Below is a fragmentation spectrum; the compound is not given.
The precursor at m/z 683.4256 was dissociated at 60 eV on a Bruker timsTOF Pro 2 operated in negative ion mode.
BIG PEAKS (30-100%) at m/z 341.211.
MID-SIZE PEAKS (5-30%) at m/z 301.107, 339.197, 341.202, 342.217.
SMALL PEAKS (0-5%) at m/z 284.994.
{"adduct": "[2M-H]-", "formula": "C18H26N6O", "smiles": "Cc1n[nH]c(C2CN(C(=O)c3ccnn3CC(C)C)CC2C2CC2)n1"}
